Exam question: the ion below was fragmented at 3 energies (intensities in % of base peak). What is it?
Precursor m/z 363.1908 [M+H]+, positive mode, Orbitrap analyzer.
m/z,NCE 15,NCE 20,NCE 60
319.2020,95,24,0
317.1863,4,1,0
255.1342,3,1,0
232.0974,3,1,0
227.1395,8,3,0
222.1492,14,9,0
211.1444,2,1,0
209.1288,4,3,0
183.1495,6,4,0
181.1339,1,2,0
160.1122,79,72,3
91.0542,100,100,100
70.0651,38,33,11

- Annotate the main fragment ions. 319.2020 C18H27N2O3+; 160.1122 C11H14N+; 91.0542 C7H7+; 70.0651 C4H8N+
- What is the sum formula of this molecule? C19H26N2O5
- Structure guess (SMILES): CC(C)CC(NC(=O)C1CCCN1C(=O)OCc1ccccc1)C(=O)O
- Library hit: Prolylleucine
